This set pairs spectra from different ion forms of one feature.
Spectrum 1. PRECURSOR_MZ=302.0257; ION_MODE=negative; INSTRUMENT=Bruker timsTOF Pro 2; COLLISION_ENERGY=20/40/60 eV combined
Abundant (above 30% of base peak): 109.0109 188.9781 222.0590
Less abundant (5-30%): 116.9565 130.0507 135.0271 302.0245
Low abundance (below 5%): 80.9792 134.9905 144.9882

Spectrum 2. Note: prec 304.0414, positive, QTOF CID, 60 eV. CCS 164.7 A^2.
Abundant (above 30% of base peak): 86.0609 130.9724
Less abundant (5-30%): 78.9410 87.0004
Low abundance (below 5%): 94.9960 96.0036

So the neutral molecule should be 303.0330 from 302.0257 as [M-H]-; 303.0341 from 304.0414 as [M+H]+.
Q: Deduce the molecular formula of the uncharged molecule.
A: C12H14ClNO4S
Q: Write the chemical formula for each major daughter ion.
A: from the [M+H]+ precursor, 130.9724 C5H4ClS+; 96.0036 C5H4S+; 94.9960 C5H3S+; 86.0609 C4H8NO+
Q: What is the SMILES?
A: O=C(O)C1COCCN1C(=O)CCc1ccc(Cl)s1
